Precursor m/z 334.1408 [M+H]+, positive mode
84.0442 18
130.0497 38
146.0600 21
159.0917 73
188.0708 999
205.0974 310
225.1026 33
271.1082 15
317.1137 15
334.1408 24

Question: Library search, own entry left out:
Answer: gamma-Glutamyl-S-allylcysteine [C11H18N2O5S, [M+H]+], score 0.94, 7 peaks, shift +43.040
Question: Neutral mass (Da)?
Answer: 333.1325
Question: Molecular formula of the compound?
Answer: C16H19N3O5
Question: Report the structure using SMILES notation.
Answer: C(CC(=O)NC(Cc1c[nH]c2ccccc12)C(=O)O)C(N)C(=O)O
Question: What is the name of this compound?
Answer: Bestim
Question: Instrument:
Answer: Orbitrap ID-X
Question: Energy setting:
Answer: 20% (normalized)
